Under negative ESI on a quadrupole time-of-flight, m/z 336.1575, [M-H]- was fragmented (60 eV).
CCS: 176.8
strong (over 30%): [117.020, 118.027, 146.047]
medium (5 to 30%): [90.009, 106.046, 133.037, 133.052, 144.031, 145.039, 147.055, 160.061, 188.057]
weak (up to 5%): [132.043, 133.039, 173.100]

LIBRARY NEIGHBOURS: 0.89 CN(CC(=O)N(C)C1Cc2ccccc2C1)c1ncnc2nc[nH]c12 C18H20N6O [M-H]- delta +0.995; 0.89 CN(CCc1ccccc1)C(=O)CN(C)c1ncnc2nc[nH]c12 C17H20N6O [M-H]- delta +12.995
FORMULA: C17H19N7O
PRECURSOR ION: C17H18N7O-
FRAGMENTS: 160.061 C7H6N5-; 146.047 C6H4N5-; 145.039 C8H5N2O-; 118.027 C7H4NO-; 117.020 C5HN4-
NAME: N-cyclopropyl-2-[methyl(7H-purin-6-yl)amino]-N-[(pyridin-2-yl)methyl]acetamide
SMILES: CN(CC(=O)N(Cc1ccccn1)C1CC1)c1ncnc2nc[nH]c12
